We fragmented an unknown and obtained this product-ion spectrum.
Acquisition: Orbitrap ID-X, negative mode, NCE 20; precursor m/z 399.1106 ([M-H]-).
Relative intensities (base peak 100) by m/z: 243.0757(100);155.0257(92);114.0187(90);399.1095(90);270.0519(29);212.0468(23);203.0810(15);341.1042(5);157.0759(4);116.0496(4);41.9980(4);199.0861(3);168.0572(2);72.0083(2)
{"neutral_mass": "400.1190", "precursor_ion": "C21H20ClN2O4-", "fragments": "270.0519 C12H13ClNO4-; 243.0757 C13H11N2O3-; 212.0468 C10H11ClNO2-; 203.0810 C11H11N2O2-; 114.0187 C4H4NO3-", "formula": "C21H21ClN2O4", "rdbe": "12", "groups": "carboxylic acid; amide; benzene ring; indole; aryl chloride", "smiles": "Cc1cc(OCC(=O)NC(Cc2c[nH]c3ccccc23)C(=O)O)cc(C)c1Cl"}
